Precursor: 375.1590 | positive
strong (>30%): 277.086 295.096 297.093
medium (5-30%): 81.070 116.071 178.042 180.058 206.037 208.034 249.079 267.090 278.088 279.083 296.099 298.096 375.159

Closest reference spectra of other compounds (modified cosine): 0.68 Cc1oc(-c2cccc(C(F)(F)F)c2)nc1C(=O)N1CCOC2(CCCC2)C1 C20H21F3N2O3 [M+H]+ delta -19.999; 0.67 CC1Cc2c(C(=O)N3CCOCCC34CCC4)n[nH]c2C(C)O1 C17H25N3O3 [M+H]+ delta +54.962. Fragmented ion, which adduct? [M+H]+. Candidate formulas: C16H24ClFN4O3 (-1.0 ppm), C19H23ClN4O2 (+2.1 ppm), C16H29ClF2O3S (+6.2 ppm), C15H29F2O4PS (+6.7 ppm); 102 CHNOPSFCl formulas within 10 ppm. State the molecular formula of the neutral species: C19H23ClN4O2. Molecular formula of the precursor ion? C19H24ClN4O2+. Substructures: amide, benzene ring, morpholine, aryl chloride. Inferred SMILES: CCc1c(C(=O)N2CCOCC23CCCC3)nnn1-c1cccc(Cl)c1. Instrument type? Bruker timsTOF Pro 2. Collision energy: 20 eV. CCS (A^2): 190.8.
